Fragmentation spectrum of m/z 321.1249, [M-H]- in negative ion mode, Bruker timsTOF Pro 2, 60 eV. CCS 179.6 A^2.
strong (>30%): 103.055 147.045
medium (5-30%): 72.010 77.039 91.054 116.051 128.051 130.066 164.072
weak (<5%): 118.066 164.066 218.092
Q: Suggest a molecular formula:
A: C19H18N2O3
Q: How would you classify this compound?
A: Carboxylic acids and derivatives
Q: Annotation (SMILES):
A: O=C(Cc1c[nH]c2ccccc12)NC(Cc1ccccc1)C(=O)O
Q: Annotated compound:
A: indole-3-acetyl-phenylalanine
